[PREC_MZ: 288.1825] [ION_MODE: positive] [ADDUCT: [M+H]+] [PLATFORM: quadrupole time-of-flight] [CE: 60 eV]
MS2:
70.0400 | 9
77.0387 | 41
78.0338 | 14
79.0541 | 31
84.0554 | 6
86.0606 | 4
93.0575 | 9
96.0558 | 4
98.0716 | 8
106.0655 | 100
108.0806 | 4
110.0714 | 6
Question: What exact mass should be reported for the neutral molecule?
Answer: 287.1746
Question: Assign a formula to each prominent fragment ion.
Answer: 106.0655 C7H8N+; 93.0575 C6H7N+; 78.0338 C5H4N+; 77.0387 C6H5+; 70.0400 C2H4N3+
Question: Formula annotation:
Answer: C15H21N5O
Question: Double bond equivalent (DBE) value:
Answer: 8
Question: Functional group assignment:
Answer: tertiary amine; pyridine; morpholine
Question: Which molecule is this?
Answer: 2-(4-ethyl-4H-1,2,4-triazol-3-yl)-4-[(2-methylpyridin-3-yl)methyl]morpholine
Question: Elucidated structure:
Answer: CCn1cnnc1C1CN(Cc2cccnc2C)CCO1
